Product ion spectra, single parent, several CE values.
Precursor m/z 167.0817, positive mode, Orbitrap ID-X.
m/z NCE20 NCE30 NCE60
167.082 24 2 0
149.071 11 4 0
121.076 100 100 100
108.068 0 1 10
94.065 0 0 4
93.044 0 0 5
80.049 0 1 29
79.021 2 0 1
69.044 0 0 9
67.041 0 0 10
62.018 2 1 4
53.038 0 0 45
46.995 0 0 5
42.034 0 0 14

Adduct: [M+H]+. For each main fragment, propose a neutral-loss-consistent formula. 149.071 C8H9N2O+, 121.076 C7H9N2+. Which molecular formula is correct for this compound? C8H10N2O2. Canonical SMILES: Cc1nccc(CCC(=O)O)n1.
